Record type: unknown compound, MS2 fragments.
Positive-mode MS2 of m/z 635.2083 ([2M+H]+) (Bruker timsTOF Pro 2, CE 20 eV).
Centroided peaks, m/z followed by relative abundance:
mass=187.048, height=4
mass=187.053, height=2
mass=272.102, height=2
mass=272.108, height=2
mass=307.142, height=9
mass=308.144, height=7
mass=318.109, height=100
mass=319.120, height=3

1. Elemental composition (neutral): C15H15N3O5
2. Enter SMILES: Cc1nc(-c2cccc(C(=O)N3CCOCC3C(=O)O)c2)no1
